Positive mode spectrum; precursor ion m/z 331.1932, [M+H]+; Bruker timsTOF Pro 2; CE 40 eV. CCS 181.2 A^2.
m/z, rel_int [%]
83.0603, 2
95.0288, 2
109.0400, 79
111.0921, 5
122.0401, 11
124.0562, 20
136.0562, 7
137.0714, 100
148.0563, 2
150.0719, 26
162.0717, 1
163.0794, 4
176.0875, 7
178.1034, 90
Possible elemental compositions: C18H23FN4O (+1.0 ppm), C21H22N4 (+4.5 ppm), C19H32Cl2 (-6.6 ppm), C10H24F2N6O4 (+9.7 ppm); 31 CHNOPSFCl formulas within 10 ppm
Formula: C18H23FN4O
Resolved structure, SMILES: CCn1nc(C)cc1C(=O)NC1CCN(c2cccc(F)c2)CC1
